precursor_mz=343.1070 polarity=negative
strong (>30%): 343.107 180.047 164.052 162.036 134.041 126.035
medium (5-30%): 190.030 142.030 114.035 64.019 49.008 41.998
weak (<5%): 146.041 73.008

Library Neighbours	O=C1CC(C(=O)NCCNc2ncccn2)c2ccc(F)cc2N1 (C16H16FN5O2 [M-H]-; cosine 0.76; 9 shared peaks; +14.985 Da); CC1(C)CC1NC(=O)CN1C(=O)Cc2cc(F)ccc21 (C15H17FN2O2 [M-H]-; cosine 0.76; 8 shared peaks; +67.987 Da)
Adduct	[M-H]-
Formula	C16H16F4N2O2
Fragments	164.052 C9H7FNO-, 162.036 C9H5FNO-, 142.030 C9H4NO-, 134.041 C8H5FN-, 126.035 C9H4N-, 114.035 C8H4N-, 64.019 C4H2N-, 41.998 CNO-
Groups	amide, lactam, benzene ring, piperidine, trifluoromethyl, aryl fluoride
Smiles	C(C(=O)N1CCCC(C(F)(F)F)C1)C1C(=O)Nc2ccc(F)cc21
Instrument	Orbitrap ID-X, MSn scans merged into one pseudo-MS2
Collision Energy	merged NCE 20/40/45/60
